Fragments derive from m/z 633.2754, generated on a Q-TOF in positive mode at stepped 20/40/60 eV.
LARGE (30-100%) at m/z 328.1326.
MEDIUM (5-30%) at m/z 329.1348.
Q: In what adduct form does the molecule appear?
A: [2M+Na]+
Q: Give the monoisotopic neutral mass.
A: 305.1427
Q: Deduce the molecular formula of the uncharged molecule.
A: C17H20FNO3
